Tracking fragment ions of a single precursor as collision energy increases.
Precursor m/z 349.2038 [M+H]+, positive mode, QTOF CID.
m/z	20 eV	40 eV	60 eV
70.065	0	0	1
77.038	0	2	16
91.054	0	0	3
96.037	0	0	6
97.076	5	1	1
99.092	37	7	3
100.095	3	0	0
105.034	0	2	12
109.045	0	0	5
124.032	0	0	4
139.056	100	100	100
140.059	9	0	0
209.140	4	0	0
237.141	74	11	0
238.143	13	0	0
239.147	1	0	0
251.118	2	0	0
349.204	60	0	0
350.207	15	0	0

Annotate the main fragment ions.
237.141 C13H18FN2O+; 139.056 C8H8FO+; 105.034 C7H5O+; 99.092 C5H11N2+; 77.038 C6H5+
Molecular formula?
C18H25FN4O2
Structure, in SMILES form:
COc1ccc(CN2CCN(Cc3nnc(C(C)C)o3)CC2)cc1F
Name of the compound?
1-[(3-fluoro-4-methoxyphenyl)methyl]-4-{[5-(propan-2-yl)-1,3,4-oxadiazol-2-yl]methyl}piperazine
